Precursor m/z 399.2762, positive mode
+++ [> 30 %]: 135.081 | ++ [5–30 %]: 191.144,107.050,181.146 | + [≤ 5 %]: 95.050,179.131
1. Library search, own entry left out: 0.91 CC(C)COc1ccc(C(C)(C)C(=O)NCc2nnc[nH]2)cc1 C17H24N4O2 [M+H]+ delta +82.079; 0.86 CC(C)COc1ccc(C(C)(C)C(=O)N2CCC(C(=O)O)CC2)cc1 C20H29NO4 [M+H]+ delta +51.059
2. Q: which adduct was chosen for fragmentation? [M+H]+
3. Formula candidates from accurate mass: C20H35FN4O3 (-1.0 ppm), C15H36ClFN8O (+1.2 ppm), C23H34N4O2 (+1.9 ppm); 38 CHNOPSFCl formulas within 10 ppm
4. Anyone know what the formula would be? C23H34N4O2
5. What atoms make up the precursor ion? C23H35N4O2+
6. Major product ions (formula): 191.144 C13H19O+; 135.081 C9H11O+; 107.050 C7H7O+
7. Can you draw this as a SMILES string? CCc1nc(C2CCN(C(=O)C(C)(C)c3ccc(OCC(C)C)cc3)CC2)n[nH]1
8. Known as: 1-[4-(5-ethyl-1H-1,2,4-triazol-3-yl)piperidin-1-yl]-2-methyl-2-[4-(2-methylpropoxy)phenyl]propan-1-one
9. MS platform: Bruker timsTOF Pro 2
10. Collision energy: 40 eV
11. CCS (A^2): 203.9
